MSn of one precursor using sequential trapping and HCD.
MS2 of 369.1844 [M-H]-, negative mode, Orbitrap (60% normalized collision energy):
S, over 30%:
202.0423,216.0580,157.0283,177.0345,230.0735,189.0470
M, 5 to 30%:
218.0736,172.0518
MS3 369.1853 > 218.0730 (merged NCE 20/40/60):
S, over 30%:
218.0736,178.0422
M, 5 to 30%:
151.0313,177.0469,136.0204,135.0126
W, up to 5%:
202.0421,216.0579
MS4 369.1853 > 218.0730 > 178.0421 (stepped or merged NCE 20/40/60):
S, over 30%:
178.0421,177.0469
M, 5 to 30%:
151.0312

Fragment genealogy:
C19H22FN6O- -(C8H13N3)-> C11H9FN3O- -(C3H4)-> C8H5FN3O-
formula: C19H23FN6O
smiles: COc1ccc2c(NC3CCCN(c4cc(C)nn4C)C3)ncnc2c1F
name: N-[1-(1,3-dimethyl-1H-pyrazol-5-yl)piperidin-3-yl]-8-fluoro-7-methoxyquinazolin-4-amine
